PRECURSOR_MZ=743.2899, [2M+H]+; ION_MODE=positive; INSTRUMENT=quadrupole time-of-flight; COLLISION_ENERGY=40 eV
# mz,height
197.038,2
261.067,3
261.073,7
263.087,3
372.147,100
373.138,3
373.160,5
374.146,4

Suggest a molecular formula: C18H21N5O2S
Which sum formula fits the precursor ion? C36H43N10O4S2+
Which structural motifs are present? secondary amine, nitrile, sulfonamide, benzene ring, piperidine, pyrazole
In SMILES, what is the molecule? Cc1cccc(S(=O)(=O)N2CCC(n3ncc4c3CNC4)CC2)c1C#N
